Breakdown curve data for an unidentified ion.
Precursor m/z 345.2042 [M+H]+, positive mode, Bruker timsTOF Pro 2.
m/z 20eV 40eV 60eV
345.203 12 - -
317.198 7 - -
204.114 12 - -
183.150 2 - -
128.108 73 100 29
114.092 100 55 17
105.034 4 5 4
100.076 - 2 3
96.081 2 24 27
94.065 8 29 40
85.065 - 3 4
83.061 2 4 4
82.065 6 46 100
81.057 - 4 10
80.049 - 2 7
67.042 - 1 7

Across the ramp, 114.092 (C6H12NO+) is the base peak at the low end and 82.065 (C5H8N+) at the high end.
FORMULA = C17H24N6O2
SMILES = COC1CC(CN(C)C(=O)Cn2nnc(-c3ccccc3)n2)N(C)C1
